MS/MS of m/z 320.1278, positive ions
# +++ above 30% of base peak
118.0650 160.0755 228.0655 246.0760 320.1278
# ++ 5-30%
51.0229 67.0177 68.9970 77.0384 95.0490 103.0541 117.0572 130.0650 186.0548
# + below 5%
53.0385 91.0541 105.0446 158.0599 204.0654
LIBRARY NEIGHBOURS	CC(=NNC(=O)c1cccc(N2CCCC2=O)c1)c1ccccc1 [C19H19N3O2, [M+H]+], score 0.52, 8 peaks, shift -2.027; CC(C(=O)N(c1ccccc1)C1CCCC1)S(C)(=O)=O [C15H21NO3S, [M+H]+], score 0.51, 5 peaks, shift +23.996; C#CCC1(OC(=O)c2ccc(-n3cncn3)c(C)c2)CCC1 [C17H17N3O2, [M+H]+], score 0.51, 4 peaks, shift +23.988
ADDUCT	[M+H]+
NEUTRAL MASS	319.1208
CANDIDATE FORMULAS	C20H17NO3 (-1.0 ppm), C12H19ClFN5O2 (-1.9 ppm), C14H23Cl2N3O (-4.1 ppm); 25 CHNOPSFCl formulas within 5 ppm
FORMULA	C20H17NO3
PRECURSOR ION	C20H18NO3+
SMILES	CC(=O)c1c(O)cc(=O)n(-c2ccccc2)c1-c1ccc(C)cc1
NAME	5-acetyl-4-hydroxy-6-(4-methylphenyl)-1-phenyl-2(1H)-pyridinone
INSTRUMENT	Orbitrap ID-X, MSn scans merged into one pseudo-MS2
COLLISION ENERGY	stepped or merged NCE 20/40/45/60
